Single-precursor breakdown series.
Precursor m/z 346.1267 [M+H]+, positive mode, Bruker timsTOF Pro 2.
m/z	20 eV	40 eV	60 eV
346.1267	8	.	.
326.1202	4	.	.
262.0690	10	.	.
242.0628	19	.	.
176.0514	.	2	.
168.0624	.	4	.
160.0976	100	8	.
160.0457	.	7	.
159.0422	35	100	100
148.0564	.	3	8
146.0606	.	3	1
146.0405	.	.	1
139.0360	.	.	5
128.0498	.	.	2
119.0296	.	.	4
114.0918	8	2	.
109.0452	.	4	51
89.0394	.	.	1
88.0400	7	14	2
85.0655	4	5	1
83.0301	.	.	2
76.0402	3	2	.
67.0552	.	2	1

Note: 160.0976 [C7H14NO3+] is the top peak at low CE, replaced by 159.0422 [C8H6F3+] once the energy is high.
formula	C16H18F3NO4
smiles	O=C(O)CN(C(=O)Cc1ccccc1C(F)(F)F)C1CCOCC1
